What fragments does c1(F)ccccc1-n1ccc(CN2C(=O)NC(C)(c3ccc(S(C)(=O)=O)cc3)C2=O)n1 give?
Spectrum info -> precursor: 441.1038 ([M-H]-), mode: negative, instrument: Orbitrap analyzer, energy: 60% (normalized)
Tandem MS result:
- s 30-100%: 155.017 [C7H7O2S-]
- m 5-30%: 78.985 [CH3O2S-], 139.993, 363.089
- w 0-5%: 63.962 [O2S-], 118.029
